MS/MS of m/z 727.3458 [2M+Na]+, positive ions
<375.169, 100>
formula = C21H24N2O3
fragments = 375.169 C21H24N2NaO3+
instrument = Bruker timsTOF Pro 2
collision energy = 20/40/60 eV combined
ccs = 263.6
